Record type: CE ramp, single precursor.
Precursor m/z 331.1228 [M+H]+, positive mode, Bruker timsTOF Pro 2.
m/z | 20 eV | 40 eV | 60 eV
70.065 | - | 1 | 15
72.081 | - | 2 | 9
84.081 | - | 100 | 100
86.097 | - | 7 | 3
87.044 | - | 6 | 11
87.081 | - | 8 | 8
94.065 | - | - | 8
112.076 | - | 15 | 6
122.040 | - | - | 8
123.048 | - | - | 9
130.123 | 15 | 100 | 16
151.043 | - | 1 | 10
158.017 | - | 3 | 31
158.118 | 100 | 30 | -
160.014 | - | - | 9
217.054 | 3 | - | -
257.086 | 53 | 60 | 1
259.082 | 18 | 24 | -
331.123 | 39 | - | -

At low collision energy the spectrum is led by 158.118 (C8H16NO2+); at high energy, 84.081 (C5H10N+) takes over.
For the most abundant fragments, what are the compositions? 257.086 C12H15ClFN2O+; 158.118 C8H16NO2+; 158.017 C7H6ClFN+; 130.123 C7H16NO+; 112.076 C6H10NO+; 87.044 C4H7O2+; 84.081 C5H10N+; 70.065 C4H8N+. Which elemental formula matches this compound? C15H20ClFN2O3. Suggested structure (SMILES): CCOC(=O)C(C)(C)N(C)CC(=O)Nc1ccc(F)cc1Cl.
